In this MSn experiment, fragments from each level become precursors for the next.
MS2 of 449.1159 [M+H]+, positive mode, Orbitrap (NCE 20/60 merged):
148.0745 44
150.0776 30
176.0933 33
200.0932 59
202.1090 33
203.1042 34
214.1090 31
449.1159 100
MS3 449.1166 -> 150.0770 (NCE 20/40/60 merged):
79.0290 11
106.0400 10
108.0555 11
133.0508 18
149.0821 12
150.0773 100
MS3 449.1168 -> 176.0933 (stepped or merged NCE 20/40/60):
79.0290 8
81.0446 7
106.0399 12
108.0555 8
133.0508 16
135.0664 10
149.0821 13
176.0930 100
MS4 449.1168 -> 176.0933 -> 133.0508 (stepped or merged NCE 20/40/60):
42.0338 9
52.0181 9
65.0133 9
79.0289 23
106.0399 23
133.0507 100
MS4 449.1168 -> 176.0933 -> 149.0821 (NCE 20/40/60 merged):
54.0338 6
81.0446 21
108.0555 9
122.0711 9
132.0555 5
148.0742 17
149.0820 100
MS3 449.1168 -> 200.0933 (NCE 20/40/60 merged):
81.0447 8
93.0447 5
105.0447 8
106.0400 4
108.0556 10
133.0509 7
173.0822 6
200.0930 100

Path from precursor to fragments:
C19H22ClN6O3S+ -(C13H14ClNO3S)-> C6H8N5+
C19H22ClN6O3S+ -(C11H12ClNO3S)-> C8H10N5+ -(C2H5N)-> C6H5N4+
C19H22ClN6O3S+ -(C11H12ClNO3S)-> C8H10N5+ -(CHN)-> C7H9N4+
C19H22ClN6O3S+ -(C9H12ClNO3S)-> C10H10N5+
Q: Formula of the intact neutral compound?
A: C19H21ClN6O3S
Q: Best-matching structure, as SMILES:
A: COc1ccc(Cl)cc1S(=O)(=O)N1CC2CN(c3ncnc4c3ncn4C)CC2C1
